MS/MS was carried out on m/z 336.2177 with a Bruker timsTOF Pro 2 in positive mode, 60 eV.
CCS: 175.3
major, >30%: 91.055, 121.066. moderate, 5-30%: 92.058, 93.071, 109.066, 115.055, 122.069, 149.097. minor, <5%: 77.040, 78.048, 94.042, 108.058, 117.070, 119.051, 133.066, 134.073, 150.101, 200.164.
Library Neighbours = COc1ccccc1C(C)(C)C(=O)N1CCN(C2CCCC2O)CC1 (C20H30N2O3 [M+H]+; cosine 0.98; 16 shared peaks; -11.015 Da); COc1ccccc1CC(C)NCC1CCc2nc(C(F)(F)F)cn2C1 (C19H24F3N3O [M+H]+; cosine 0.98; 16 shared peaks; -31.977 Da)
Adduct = [M+H]+
Formula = C19H29NO4
Smiles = c1cccc(C(C)(C)C(=O)N2CC(COC)OC(C)(C)C2)c1OC
